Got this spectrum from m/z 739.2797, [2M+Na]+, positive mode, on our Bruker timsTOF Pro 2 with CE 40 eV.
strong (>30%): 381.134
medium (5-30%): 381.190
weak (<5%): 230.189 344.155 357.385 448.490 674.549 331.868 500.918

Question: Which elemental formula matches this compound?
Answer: C18H22N4O2S
Question: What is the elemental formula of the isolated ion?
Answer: C36H44N8NaO4S2+
